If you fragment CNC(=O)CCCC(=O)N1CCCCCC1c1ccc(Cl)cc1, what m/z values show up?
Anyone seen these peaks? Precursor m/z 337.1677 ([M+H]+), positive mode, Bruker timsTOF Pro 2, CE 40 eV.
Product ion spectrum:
tall: [100.0766, 125.0162, 151.0318, 278.1316]
medium: [86.0614, 98.0611, 114.0558, 115.0554, 128.0711, 210.1049, 306.1267]
short: [81.0714, 116.0624, 126.0557, 139.0319, 165.0466, 193.0789]
Ion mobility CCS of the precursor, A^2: 182.0
